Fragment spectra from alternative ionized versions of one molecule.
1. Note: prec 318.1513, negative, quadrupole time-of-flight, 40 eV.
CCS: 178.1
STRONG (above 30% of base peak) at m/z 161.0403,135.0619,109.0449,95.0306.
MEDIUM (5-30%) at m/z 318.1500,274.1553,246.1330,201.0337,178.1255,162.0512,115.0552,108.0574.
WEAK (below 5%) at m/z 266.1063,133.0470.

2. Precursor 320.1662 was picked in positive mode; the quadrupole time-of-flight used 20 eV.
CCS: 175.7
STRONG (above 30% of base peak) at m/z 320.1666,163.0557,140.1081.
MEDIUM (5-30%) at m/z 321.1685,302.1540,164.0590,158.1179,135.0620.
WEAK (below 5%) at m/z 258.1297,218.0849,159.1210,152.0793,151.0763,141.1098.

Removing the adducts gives 319.1586 from 318.1513 as [M-H]-, 319.1589 from 320.1662 as [M+H]+.
FORMULA	C18H22FNO3
FRAGMENTS	from the [M+H]+ precursor, 302.1540 C18H21FNO2+, 163.0557 C10H8FO+, 158.1179 C8H16NO2+, 140.1081 C8H14NO+, 135.0620 C9H8F+
SMILES	O=C(O)CCC1CCCN(C(=O)C2CC2c2cccc(F)c2)C1
